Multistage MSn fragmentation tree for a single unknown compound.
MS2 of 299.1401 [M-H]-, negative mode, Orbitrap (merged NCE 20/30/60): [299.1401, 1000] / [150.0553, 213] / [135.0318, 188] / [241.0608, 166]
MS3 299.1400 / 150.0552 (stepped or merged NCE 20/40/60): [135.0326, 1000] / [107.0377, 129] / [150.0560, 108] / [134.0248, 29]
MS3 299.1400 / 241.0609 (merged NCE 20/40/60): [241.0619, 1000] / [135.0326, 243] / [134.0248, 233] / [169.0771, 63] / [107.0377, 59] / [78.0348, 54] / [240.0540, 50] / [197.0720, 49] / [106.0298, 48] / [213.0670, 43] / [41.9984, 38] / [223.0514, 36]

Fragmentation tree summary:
C17H19N2O3-, minus C9H11NO gives C8H8NO2-
C17H19N2O3-, minus C4H10 gives C13H9N2O3-
Identify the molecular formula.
C17H20N2O3
Structure, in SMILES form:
CCCOc1ccc(CNC(=O)c2cccnc2)cc1OC
Compound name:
N-(3-methoxy-4-propoxybenzyl)nicotinamide
